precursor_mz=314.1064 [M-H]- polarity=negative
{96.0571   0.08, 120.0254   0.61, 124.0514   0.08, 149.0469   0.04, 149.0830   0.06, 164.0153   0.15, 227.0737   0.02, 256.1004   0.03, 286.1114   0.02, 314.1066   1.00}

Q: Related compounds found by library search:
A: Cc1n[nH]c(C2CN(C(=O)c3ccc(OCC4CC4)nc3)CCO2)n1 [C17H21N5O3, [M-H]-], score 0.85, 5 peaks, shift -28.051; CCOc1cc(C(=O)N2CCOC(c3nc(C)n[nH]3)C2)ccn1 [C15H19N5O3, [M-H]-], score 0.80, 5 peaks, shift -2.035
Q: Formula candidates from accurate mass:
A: C15H14FN5O2 (+1.7 ppm), C10H23ClN3O4P (+7.0 ppm), C12H18FN5O2S (-9.0 ppm); 43 CHNOPSFCl formulas within 10 ppm
Q: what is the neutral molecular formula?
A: C15H14FN5O2
Q: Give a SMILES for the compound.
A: Cc1n[nH]c(C2CN(C(=O)c3cccc(F)c3C#N)CCO2)n1
Q: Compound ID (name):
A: 2-fluoro-6-[2-(3-methyl-1H-1,2,4-triazol-5-yl)morpholine-4-carbonyl]benzonitrile
Q: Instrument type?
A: Bruker timsTOF Pro 2
Q: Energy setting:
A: 20/40/60 eV combined
Q: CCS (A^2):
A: 167.3
